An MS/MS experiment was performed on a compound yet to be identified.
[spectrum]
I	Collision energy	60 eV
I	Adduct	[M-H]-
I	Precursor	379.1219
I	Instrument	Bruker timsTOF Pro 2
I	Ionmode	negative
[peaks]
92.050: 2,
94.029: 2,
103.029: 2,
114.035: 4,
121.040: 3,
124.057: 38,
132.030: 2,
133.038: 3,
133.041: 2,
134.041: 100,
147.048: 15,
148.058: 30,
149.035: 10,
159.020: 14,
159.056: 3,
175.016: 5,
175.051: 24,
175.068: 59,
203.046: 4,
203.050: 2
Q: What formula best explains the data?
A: C20H17FN4O3
Q: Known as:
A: 1-(4-fluoro-2-methylphenyl)-N-(2-methyl-3-oxo-3,4-dihydro-2H-1,4-benzoxazin-6-yl)-1H-pyrazole-3-carboxamide
Q: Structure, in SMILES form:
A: Cc1cc(F)ccc1-n1ccc(C(=O)Nc2ccc3c(c2)NC(=O)C(C)O3)n1
